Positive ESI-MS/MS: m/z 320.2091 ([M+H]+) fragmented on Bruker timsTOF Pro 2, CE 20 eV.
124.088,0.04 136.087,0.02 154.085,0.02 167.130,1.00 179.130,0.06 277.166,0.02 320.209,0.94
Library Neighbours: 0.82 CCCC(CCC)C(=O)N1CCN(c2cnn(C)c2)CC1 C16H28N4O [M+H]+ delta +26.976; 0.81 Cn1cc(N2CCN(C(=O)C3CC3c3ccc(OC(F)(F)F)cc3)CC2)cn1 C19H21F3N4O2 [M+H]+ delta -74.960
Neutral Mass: 319.2008
Formula: C16H25N5O2
Smiles: CN(Cc1nnc(C2CC2)n1C)C(=O)C12CNCC1CCOC2
